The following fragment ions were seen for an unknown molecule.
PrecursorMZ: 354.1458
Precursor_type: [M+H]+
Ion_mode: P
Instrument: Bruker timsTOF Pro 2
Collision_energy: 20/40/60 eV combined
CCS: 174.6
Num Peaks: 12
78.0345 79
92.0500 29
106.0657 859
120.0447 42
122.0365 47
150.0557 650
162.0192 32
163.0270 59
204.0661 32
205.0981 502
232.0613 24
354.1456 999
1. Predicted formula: C19H19N3O4
2. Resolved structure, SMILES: CC(NC(=O)C1CC(=O)N(c2ccc3c(c2)OCO3)C1)c1ccccn1
